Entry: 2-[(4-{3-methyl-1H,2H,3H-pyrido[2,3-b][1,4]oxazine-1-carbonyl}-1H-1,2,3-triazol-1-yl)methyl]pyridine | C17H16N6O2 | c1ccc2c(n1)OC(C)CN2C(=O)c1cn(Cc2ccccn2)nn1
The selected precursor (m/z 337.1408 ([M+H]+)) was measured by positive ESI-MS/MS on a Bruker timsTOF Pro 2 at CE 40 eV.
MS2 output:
78.035 [0.09] = C5H4N+
92.050 [1.00] = C6H6N+
104.050 [0.07] = C7H6N+
110.048 [0.05]
121.040 [0.04] = C6H5N2O+
131.061 [0.31] = C8H7N2+
145.077 [0.08] = C9H9N2+
151.087 [0.04] = C8H11N2O+
159.056 [0.16] = C9H7N2O+
163.087 [0.07] = C9H11N2O+
188.082 [0.04]
191.082 [0.05]
200.082 [0.05]
201.068 [0.06]
216.078 [0.03]
217.084 [0.05]
CCS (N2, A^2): 182.5
